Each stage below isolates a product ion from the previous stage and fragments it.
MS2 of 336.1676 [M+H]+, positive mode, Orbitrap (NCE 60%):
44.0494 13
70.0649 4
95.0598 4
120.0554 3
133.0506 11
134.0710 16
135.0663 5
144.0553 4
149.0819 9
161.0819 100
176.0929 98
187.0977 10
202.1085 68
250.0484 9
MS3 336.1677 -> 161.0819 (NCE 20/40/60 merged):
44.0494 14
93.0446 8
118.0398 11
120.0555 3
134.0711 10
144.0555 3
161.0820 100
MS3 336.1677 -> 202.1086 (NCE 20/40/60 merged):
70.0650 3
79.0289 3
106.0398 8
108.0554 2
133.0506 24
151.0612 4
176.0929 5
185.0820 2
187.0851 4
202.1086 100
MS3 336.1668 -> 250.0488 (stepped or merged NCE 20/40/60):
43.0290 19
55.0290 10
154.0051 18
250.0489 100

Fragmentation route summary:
C16H18N9+ -(C8H9N5)-> C8H9N4+
C16H18N9+ -(C6H6N4)-> C10H12N5+
1. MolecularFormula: C16H17N9
2. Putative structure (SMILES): Cn1cnc2c(N3CCN(c4ncnc5cc[nH]c45)CC3)ncnc21
